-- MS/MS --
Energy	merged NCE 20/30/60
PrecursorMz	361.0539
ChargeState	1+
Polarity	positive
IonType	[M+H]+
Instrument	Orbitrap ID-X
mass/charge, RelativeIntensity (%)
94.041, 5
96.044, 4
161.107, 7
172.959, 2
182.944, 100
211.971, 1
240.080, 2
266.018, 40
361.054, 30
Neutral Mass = 360.0473
Precursor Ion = C17H18BrN2O2+
Fragments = 266.018 C12H13BrNO+, 182.944 C7H4BrO+, 161.107 C10H13N2+, 96.044 C5H6NO+, 94.041 C6H6O+
Formula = C17H17BrN2O2
Rdbe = 10
Groups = amide, benzene ring, pyridine, pyrrolidine, aryl bromide
Smiles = N1(C(=O)c2ccccc2Br)CCC(COc2ccccn2)C1
